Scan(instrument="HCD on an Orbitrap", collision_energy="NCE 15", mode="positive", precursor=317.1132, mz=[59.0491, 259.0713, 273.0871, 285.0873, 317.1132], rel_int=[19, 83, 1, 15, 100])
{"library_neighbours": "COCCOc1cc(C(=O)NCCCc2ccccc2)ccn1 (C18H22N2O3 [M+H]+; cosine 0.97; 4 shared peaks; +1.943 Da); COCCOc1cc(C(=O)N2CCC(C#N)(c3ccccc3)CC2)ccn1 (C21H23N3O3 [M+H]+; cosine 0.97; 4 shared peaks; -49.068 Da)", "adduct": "[M+H]+", "formula": "C16H16N2O5", "precursor_ion": "C16H17N2O5+", "groups": "amide; methoxy; benzene ring; pyridine", "smiles": "COCCOc1cc(C(=O)Nc2ccc3c(c2)OCO3)ccn1"}
